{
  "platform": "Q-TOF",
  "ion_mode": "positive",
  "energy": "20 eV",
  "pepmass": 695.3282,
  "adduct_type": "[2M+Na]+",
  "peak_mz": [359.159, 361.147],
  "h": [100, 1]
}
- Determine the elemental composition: C18H20N6O
- Annotated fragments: 359.159 C18H20N6NaO+
